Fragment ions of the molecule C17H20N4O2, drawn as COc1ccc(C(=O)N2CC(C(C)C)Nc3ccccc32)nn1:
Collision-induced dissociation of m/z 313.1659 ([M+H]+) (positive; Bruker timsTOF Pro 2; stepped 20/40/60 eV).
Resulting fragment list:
strong (>30%): 132.069 [C8H8N2+] 133.077 [C8H9N2+] 313.166 [C17H21N4O2+]
medium (5-30%): 81.045 [C4H5N2+] 92.050 [C6H6N+] 109.040 [C5H5N2O+] 137.035 [C6H5N2O2+] 175.123 [C11H15N2+] 176.131 [C11H16N2+] 203.118 [C12H15N2O+] 227.093 [C12H11N4O+] 295.155 [C17H19N4O+]
weak (<5%): 82.029 111.056 [C5H7N2O+] 119.061 [C7H7N2+] 131.061 [C8H7N2+] 147.056 [C8H7N2O+] 156.068 239.093 [C13H11N4O+] 257.103 [C13H13N4O2+]
